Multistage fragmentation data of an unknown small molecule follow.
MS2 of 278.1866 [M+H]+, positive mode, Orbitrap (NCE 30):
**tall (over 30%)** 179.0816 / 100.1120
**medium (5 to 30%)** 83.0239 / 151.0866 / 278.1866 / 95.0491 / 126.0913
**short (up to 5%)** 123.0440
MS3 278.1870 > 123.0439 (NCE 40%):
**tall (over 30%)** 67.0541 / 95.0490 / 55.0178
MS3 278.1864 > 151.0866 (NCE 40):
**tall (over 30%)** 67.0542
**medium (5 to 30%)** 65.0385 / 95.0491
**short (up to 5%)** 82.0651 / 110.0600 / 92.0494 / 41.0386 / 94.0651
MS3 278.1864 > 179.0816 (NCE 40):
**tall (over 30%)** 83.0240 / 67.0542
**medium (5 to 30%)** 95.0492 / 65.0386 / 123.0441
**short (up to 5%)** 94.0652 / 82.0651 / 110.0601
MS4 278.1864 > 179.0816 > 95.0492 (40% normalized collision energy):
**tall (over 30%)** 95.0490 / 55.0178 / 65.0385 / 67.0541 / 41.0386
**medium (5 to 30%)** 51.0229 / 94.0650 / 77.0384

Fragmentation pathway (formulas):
C15H24N3O2+ -(C7H13NO)-> C8H11N2O+
C15H24N3O2+ -(C6H13N)-> C9H11N2O2+ -(C3H4N2O)-> C6H7O+
FORMULA	C15H23N3O2
SMILES	CC1(C)C(C(=O)N2CCCCCC2)C1c1nc(C)no1
